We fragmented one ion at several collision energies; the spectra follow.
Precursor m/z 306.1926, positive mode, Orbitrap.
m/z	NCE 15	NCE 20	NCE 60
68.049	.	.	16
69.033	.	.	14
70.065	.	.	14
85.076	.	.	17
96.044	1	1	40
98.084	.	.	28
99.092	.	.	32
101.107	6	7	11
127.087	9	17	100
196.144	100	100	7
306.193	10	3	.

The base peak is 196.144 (C10H18N3O+) when the collision energy is low and 127.087 (C6H11N2O+) when it is high.
1. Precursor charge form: [M+H]+
2. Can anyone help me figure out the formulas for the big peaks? 196.144 C10H18N3O+; 127.087 C6H11N2O+; 101.107 C5H13N2+; 99.092 C5H11N2+; 98.084 C5H10N2+; 96.044 C5H6NO+; 85.076 C4H9N2+; 70.065 C4H8N+
3. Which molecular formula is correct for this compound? C15H23N5O2
4. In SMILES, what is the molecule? Cc1ccc(OC2CCN(C(=O)N3CCN(C)CC3)C2)nn1
